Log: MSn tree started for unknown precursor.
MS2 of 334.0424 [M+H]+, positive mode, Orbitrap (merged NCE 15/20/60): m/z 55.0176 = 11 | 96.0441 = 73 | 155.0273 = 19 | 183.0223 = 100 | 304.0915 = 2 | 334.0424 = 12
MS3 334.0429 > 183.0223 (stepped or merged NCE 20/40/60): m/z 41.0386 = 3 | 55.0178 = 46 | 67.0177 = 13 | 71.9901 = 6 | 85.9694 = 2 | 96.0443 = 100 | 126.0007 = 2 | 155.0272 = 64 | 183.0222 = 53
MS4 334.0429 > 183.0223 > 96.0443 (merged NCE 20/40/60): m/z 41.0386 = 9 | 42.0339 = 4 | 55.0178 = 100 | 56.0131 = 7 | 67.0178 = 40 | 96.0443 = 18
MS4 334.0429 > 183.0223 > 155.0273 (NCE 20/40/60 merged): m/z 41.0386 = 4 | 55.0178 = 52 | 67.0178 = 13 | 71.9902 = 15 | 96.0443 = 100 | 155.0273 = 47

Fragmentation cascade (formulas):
C13H12N5O2S2+ -(C6H5N3S)-> C7H7N2O2S+ -(CO)-> C6H7N2OS+
- Elemental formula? C13H11N5O2S2
- Proposed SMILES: [nH]1c(C)cc(=O)nc1SCC(=O)Nc1cccc2nsnc12
- What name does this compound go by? N-(2,1,3-benzothiadiazol-4-yl)-2-[(4-hydroxy-6-methylpyrimidin-2-yl)sulfanyl]acetamide
